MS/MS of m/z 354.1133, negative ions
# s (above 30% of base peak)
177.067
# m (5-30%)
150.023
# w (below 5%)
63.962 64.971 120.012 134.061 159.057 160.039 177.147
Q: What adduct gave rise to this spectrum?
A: [M-H]-
Q: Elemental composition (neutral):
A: C15H21N3O5S
Q: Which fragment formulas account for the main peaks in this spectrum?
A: 177.067 C9H9N2O2-, 159.057 C9H7N2O-, 150.023 C4H8NO3S-, 120.012 C3H6NO2S-
Q: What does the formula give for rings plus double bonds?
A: 7
Q: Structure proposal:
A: O=C(CNC(=O)c1ccccc1)NCCS(=O)(=O)N1CCOCC1
Q: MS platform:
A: Bruker timsTOF Pro 2
Q: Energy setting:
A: 20/40/60 eV combined
Q: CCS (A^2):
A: 179.3
